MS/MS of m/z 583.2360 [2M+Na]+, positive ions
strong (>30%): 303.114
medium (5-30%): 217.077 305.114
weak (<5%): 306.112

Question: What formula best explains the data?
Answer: C14H20N2O2S
Question: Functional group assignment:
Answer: lactone, tertiary amine, thiazole
Question: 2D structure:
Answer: C1CCc2sc(CN(C)C3CC(C)OC3=O)nc2C1
Question: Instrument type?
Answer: Bruker timsTOF Pro 2
Question: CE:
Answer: stepped 20/40/60 eV
Question: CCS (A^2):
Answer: 232.5
